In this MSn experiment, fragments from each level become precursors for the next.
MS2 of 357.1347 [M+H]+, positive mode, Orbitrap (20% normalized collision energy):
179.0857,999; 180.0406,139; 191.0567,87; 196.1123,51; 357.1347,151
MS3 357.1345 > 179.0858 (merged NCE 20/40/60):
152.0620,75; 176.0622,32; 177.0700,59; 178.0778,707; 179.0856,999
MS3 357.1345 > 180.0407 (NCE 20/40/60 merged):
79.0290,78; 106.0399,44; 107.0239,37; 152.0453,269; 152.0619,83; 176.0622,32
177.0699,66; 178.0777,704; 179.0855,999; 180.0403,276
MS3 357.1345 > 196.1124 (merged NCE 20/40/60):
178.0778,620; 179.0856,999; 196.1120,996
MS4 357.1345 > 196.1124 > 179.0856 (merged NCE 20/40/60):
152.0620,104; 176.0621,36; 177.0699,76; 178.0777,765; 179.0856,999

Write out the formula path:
C21H17N4O2+ -(C7H6N4O2)-> C14H11+
C21H17N4O2+ -(C7H3N3O2)-> C14H14N+ -(H3N)-> C14H11+
formula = C21H16N4O2
smiles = O=C(c1ccc2[nH]c(=O)[nH]c2n1)N1Cc2ccccc2-c2ccccc2C1
